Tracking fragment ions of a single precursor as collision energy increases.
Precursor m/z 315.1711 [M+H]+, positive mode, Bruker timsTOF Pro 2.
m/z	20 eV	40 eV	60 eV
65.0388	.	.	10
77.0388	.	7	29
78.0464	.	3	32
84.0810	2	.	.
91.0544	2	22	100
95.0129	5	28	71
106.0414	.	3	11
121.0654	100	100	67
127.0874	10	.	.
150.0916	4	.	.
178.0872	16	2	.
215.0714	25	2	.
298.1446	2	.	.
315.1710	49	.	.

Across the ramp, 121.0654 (C8H9O+) is the base peak at the low end and 91.0544 (C7H7+) at the high end.
FRAGMENTS	178.0872 C10H12NO2+; 121.0654 C8H9O+; 106.0414 C7H6O+; 95.0129 C5H3O2+; 91.0544 C7H7+; 78.0464 C6H6+; 77.0388 C6H5+; 65.0388 C5H5+
FORMULA	C18H22N2O3
SMILES	COc1cccc(CNC2CCN(C(=O)c3ccoc3)CC2)c1
